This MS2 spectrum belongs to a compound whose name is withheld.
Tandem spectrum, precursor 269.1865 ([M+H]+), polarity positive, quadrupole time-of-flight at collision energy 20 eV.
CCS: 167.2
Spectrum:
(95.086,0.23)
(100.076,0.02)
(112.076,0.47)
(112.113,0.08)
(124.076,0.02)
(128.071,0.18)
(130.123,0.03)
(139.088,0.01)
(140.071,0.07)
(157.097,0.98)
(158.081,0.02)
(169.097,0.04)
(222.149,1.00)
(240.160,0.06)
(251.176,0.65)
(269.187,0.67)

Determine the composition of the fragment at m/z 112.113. C7H14N+. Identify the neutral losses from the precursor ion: H2O (water) to 251.176. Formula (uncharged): C14H24N2O3. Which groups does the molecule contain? amide; lactam; alcohol. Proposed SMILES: CC1(C(=O)NCC2(CO)CCCC2)CCC(=O)NC1.
